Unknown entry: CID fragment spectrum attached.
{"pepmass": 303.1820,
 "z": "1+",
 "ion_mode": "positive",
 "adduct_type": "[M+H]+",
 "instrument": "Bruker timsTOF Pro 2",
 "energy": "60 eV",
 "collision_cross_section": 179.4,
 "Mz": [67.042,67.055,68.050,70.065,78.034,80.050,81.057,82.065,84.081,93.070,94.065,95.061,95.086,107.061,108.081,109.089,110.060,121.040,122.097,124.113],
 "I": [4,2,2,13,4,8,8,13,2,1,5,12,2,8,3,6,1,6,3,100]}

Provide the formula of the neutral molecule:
C16H22N4O2
Translate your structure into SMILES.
O=C(CNC(=O)C(C1CC1)N1CCCC1)Nc1cccnc1
